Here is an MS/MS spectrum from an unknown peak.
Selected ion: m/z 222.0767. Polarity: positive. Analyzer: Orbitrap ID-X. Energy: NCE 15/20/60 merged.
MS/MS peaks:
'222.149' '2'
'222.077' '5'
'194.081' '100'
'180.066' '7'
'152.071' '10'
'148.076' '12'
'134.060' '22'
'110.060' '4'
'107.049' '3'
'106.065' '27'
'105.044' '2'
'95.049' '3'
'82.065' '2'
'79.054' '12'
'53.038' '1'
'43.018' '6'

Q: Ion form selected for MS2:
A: [M+H-H2O]+
Q: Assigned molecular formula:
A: C11H13NO5
Q: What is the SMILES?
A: CC(=O)c1[nH]cc(CCC(=O)O)c1CC(=O)O
